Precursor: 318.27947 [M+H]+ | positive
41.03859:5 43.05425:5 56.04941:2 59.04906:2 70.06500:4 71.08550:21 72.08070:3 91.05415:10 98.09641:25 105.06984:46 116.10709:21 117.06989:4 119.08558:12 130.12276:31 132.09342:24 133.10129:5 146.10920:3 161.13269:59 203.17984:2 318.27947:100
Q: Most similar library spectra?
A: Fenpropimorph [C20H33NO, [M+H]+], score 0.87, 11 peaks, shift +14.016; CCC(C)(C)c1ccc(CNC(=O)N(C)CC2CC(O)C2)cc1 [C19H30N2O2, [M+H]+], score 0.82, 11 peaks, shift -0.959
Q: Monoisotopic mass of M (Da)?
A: 317.2719
Q: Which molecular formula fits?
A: C21H35NO
Q: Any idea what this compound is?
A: Amorolfine
Q: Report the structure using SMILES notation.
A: CCC(C)(C)c1ccc(CC(C)CN2CC(C)OC(C)C2)cc1
Q: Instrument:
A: Orbitrap ID-X
Q: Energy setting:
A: NCE 20/45/60 merged
